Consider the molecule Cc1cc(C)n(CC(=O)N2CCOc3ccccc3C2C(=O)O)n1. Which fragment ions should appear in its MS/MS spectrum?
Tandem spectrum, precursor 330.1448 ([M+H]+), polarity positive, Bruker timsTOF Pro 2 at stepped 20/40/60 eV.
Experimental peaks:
79.0545 3 C6H7+
109.0762 100 C6H9N2+
137.0715 5 C7H9N2O+
148.0760 33 C9H10NO+
180.1136 8 C9H14N3O+
284.1400 42 C16H18N3O2+
302.1499 4 C16H20N3O3+
330.1448 83 C17H20N3O4+
